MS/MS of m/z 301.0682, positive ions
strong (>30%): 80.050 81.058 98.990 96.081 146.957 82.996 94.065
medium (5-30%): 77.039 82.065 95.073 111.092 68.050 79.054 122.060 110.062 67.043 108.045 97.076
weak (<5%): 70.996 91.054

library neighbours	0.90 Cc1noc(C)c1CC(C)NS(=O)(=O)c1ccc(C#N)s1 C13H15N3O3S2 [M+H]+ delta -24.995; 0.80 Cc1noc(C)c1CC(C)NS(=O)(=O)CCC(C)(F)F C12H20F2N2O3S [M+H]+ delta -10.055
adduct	[M+H]+
neutral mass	300.0602
formula	C12H16N2O3S2
fragments	146.957 C4H3O2S2+, 96.081 C6H10N+, 95.073 C6H9N+, 94.065 C6H8N+, 82.996 C4H3S+, 82.065 C5H8N+, 81.058 C5H7N+, 80.050 C5H6N+
name	N-[1-(3,5-dimethyl-1,2-oxazol-4-yl)propan-2-yl]thiophene-2-sulfonamide
smiles	n1oc(C)c(CC(C)NS(=O)(=O)c2cccs2)c1C
instrument	Bruker timsTOF Pro 2
collision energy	60 eV
ccs	161.4
